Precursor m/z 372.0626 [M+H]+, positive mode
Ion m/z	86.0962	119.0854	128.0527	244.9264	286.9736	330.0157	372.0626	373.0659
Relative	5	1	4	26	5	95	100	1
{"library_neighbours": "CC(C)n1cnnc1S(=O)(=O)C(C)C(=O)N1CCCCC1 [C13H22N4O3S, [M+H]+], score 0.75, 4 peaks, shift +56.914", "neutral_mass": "371.0555", "formula": "C16H22BrNO2S", "precursor_ion": "C16H23BrNO2S+", "fragments": "330.0157 C13H17BrNO2S+, 286.9736 C11H12BrO2S+, 244.9264 C8H6BrO2S+, 128.0527 C6H10NS+, 86.0962 C5H12N+", "rdbe": "6", "groups": "methoxy; benzene ring; piperidine; aryl bromide", "smiles": "COc1cc(C(=S)N2CCCCC2)cc(Br)c1OC(C)C", "instrument": "Orbitrap ID-X", "collision_energy": "NCE 20"}
